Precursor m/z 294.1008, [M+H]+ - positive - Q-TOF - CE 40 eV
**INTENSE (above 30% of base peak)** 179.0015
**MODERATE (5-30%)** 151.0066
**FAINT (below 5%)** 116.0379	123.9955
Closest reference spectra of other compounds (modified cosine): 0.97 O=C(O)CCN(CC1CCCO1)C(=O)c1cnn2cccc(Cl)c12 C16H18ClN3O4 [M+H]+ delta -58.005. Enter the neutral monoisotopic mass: 293.0931. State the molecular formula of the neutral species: C14H16ClN3O2. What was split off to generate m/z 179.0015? C6H13NO. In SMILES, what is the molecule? CCOC1CC(NC(=O)c2cnn3cccc(Cl)c23)C1.
